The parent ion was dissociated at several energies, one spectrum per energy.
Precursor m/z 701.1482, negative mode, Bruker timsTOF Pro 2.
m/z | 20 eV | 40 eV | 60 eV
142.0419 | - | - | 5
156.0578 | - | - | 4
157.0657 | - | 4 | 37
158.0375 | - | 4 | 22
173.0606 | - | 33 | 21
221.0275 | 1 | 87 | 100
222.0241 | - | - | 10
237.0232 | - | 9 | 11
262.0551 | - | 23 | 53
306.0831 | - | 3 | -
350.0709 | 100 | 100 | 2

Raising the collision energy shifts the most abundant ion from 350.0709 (C16H16NO6S-) to 221.0275 (C11H9O3S-).
adduct	[2M-H]-
fragments	350.0709 C16H16NO6S-, 262.0551 C13H12NO3S-, 222.0241 C10H8NO3S-, 221.0275 C11H9O3S-, 157.0657 C11H9O-
formula	C16H17NO6S
name	4-[(4-methoxynaphthalen-1-yl)sulfonyl]morpholine-3-carboxylic acid
smiles	C1OCCN(S(=O)(=O)c2ccc(OC)c3ccccc23)C1C(=O)O
